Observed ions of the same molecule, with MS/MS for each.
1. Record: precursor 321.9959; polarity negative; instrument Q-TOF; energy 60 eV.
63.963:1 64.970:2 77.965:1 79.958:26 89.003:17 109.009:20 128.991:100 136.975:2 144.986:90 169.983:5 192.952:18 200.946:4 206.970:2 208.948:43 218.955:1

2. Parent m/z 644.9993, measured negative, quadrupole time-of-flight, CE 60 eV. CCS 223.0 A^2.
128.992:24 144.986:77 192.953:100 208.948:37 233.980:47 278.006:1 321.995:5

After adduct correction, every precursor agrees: 323.0032 from 321.9959 as [M-H]-; 323.0033 from 644.9993 as [2M-H]-.
Composition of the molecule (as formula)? C11H11ClFNO5S
Which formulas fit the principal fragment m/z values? from the [M-H]- precursor, 200.946 C7HClFNOS-, 169.983 C7H5ClNS-, 128.991 C6H3ClF-, 79.958 O3S-
SMILES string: Fc1ccc(S(=O)(=O)N2CCOCC2C(=O)O)cc1Cl
